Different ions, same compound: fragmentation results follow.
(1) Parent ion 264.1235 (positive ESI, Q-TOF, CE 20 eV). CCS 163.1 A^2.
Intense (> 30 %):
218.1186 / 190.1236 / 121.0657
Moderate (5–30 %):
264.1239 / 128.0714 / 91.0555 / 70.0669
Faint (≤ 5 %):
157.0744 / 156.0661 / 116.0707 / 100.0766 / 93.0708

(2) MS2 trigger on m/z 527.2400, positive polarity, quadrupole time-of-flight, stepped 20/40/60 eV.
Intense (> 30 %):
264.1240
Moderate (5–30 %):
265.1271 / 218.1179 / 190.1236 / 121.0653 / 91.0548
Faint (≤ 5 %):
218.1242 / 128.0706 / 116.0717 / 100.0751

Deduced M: 263.1162 from 264.1235 as [M+H]+, 263.1164 from 527.2400 as [2M+H]+.
State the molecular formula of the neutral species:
C14H17NO4
Write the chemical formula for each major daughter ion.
from the [M+H]+ precursor, 218.1186 C13H16NO2+; 190.1236 C12H16NO+; 128.0714 C6H10NO2+; 121.0657 C8H9O+; 70.0669 C4H8N+
Structure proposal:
Cc1cccc(OCC(=O)N2CCCC2C(=O)O)c1
